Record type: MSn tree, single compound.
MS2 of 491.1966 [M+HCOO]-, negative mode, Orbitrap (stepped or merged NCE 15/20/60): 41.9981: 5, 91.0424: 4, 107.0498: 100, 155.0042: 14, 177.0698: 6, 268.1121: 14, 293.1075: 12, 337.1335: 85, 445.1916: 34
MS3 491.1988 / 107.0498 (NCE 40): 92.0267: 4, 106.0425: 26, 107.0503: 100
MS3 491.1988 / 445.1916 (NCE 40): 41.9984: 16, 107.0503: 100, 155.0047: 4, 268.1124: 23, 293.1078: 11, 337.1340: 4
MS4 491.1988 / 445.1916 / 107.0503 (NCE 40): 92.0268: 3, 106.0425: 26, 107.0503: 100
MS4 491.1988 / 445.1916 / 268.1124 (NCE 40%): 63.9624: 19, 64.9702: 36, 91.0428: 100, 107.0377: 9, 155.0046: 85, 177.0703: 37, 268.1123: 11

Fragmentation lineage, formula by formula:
C23H31N4O6S-, minus C16H24N4O5S gives C7H7O-
C23H31N4O6S-, minus CH2O2 gives C22H29N4O4S-, minus C15H22N4O3S gives C7H7O-
C23H31N4O6S-, minus CH2O2 gives C22H29N4O4S-, minus C10H11NO2 gives C12H18N3O2S-
Formula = C22H30N4O4S
Smiles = Cc1ccccc1OCCNC(=O)Nc1cccc(S(=O)(=O)N2CCCN(C)CC2)c1
